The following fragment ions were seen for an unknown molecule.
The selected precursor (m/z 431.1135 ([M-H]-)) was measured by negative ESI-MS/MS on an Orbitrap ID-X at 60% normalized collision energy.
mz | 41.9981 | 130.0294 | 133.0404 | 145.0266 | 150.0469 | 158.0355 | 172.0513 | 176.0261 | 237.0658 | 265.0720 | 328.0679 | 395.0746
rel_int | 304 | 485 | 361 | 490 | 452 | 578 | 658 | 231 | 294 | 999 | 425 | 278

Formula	C21H16F4N4O2
Smiles	CC1=C(C(=O)Nc2cc3cn[nH]c3cc2F)C(c2ccc(C(F)(F)F)cc2)CC(=O)N1
